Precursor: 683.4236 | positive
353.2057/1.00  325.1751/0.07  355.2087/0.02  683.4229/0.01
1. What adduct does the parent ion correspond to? [2M+Na]+
2. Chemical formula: C17H26N6O
3. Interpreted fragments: 353.2057 C17H26N6NaO+; 325.1751 C15H22N6NaO+
4. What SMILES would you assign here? CC(C)CC1(C(=O)NCc2nnc3ccc(N(C)C)nn23)CCC1
5. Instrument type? Bruker timsTOF Pro 2
6. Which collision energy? 20/40/60 eV combined
7. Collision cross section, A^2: 269.6
